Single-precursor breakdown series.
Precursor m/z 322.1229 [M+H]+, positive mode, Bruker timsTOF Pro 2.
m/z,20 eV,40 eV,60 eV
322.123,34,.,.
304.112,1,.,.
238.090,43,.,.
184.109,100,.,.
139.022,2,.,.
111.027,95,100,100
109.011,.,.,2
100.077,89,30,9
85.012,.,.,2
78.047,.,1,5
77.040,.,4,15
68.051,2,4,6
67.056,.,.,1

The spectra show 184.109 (C8H14N3O2+) as the strongest signal at low energy, with 111.027 (C6H7S+) taking its place at high energy.
FORMULA	C15H19N3O3S
NAME	1-[(2R,4S)-4-methoxy-2-(3-methyl-1,2,4-oxadiazol-5-yl)pyrrolidin-1-yl]-2-(thiophen-3-yl)propan-1-one
SMILES	COC1CC(c2nc(C)no2)N(C(=O)C(C)c2ccsc2)C1
